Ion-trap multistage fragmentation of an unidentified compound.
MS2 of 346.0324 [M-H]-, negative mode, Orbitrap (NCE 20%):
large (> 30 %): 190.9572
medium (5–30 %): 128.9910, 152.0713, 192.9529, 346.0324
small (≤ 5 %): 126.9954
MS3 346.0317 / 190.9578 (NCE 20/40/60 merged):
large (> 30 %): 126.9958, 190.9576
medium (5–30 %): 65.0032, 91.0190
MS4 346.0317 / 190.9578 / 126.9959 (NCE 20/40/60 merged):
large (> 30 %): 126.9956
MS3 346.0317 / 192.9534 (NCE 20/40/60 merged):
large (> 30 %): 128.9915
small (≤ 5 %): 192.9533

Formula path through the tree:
C14H14ClFNO4S-, minus C8H11NO2 gives C6H3ClFO2S-
FORMULA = C14H15ClFNO4S
SMILES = O=C(O)C1C2CCCC2CN1S(=O)(=O)c1cccc(Cl)c1F
